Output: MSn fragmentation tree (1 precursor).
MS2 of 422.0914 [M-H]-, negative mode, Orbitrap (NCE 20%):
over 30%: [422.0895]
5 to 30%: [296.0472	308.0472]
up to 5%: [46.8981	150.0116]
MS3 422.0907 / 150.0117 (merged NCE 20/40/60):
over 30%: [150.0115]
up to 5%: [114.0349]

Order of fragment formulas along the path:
C22H17ClN3O4-, minus C14H12N2O4 gives C8H5ClN-
FORMULA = C22H18ClN3O4
SMILES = CN1CC(=O)N2C(Cc3cc4c(cc3C2c2c[nH]c3ccc(Cl)cc23)OCO4)C1=O
